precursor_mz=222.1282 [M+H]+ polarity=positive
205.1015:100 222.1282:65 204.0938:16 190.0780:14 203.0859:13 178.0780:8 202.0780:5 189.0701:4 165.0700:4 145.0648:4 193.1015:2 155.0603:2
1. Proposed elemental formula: C16H15N
2. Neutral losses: H3N (ammonia) to 205.1015
3. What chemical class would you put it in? Benzenoids / Dibenzocycloheptenes
4. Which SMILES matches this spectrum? CC12NC(Cc3ccccc31)c1ccccc12
5. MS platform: Orbitrap ID-X
6. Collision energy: merged NCE 20/30/60
